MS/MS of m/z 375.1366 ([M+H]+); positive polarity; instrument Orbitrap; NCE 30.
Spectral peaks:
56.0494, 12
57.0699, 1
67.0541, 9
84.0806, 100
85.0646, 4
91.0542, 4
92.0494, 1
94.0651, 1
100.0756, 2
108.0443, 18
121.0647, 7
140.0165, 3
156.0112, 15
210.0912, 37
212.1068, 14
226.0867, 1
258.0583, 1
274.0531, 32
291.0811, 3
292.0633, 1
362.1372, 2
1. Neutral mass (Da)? 374.1300
2. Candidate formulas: C12H17ClF2N10 (-0.3 ppm), C19H22N2O4S (-1.9 ppm), C13H21F3N2O7 (-2.0 ppm), C11H21ClF6N4O (-4.0 ppm); 60 CHNOPSFCl formulas within 5 ppm
3. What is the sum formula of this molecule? C19H22N2O4S
4. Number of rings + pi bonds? 10
5. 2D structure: O=C(Cc1ccccc1)Nc1ccc(S(=O)(=O)NCC2CCCO2)cc1
